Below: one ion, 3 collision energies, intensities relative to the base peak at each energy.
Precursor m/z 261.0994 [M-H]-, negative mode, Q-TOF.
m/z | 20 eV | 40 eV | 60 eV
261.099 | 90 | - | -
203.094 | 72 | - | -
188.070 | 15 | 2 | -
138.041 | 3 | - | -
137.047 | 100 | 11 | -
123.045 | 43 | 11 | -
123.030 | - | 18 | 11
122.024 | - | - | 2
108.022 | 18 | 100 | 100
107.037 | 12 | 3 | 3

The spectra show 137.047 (C5H5N4O-) as the strongest signal at low energy, with 108.022 (C4H2N3O-) taking its place at high energy.
Question: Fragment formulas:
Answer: 203.094 C10H11N4O-; 137.047 C5H5N4O-; 123.045 C7H7O2-; 123.030 C4H3N4O-; 108.022 C4H2N3O-; 107.037 C4H3N4-
Question: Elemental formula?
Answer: C12H14N4O3
Question: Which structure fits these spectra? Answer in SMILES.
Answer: COc1ccccc1OCC(=O)Nc1n[nH]c(C)n1
